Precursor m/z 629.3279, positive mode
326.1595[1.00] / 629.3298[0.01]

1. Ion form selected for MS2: [2M+Na]+
2. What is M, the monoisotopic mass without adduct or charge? 303.1695
3. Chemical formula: C15H21N5O2
4. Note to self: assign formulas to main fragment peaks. 326.1595 C15H21N5NaO2+
5. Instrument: Bruker timsTOF Pro 2
6. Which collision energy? 20 eV
7. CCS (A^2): 246.4
